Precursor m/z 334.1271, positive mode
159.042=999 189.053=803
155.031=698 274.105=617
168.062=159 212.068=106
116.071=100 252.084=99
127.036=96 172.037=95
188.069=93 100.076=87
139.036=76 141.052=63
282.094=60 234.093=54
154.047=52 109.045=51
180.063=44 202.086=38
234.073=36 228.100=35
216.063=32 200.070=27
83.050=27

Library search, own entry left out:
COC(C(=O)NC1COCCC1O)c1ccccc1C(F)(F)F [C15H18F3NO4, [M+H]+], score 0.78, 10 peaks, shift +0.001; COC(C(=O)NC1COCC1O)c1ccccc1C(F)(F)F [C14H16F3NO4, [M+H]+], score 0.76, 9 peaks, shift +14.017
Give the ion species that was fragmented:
[M+H]+
Neutral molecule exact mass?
333.1188
Neutral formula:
C15H18F3NO4
Identify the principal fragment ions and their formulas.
274.105 C13H15F3NO2+, 189.053 C9H8F3O+, 168.062 C9H8F2N+, 159.042 C8H6F3+, 155.031 C8H5F2O+
IHD?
6
Identify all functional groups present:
amide, alcohol, methoxy, benzene ring, pyrrolidine, trifluoromethyl
Elucidated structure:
COC(C(=O)N1CC(O)CC1CO)c1ccccc1C(F)(F)F
Instrument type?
Bruker timsTOF Pro 2
CE:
40 eV
